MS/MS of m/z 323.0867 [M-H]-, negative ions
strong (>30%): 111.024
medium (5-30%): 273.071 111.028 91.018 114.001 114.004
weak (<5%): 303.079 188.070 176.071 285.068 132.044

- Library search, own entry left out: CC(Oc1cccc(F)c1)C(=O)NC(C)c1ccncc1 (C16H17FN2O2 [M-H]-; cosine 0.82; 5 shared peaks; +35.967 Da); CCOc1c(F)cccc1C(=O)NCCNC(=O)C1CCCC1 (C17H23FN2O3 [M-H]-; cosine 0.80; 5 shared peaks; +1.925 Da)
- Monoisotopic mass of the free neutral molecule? 324.0944
- Formula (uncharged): C15H17FN2O3S
- Product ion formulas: 303.079 C15H15N2O3S-, 188.070 C11H10NO2-, 176.071 C10H10NO2-, 114.001 C4H4NOS-, 91.018 C6H3O-
- Anyone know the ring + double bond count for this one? 8
- Tentative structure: CCC(Oc1ccccc1F)C(=O)NCc1nc(CO)cs1
- Instrument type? Bruker timsTOF Pro 2
- Collision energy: 20/40/60 eV combined
- Collision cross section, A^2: 177.3
